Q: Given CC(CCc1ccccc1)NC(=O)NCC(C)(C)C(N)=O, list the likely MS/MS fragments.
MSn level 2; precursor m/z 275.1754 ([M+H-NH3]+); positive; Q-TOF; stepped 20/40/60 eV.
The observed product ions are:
69.034: 2 C4H5O+;
72.081: 54 C4H10N+;
91.054: 66 C7H7+;
98.060: 4 C5H8NO+;
100.076: 100 C5H10NO+;
133.102: 3 C10H13+;
143.082: 25 C6H11N2O2+;
247.181: 21 C15H23N2O+;
275.176: 39 C16H23N2O2+
